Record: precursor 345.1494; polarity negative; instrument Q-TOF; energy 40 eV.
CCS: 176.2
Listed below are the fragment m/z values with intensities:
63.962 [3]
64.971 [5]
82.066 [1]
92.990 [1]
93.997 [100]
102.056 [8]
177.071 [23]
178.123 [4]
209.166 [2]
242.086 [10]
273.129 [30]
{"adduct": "[M-H]-", "neutral_mass": "346.1562", "precursor_ion": "C15H25N2O5S-", "fragments": "273.129 C12H21N2O3S-, 242.086 C11H16NO3S-, 102.056 C4H8NO2-, 93.997 CH4NO2S-, 64.971 HO2S-", "formula": "C15H26N2O5S", "rdbe": "4", "groups": "carboxylic acid; amide; sulfonamide; piperidine", "smiles": "CN(CCC(=O)O)S(=O)(=O)C1CCCN(C(=O)C2CCCC2)C1"}
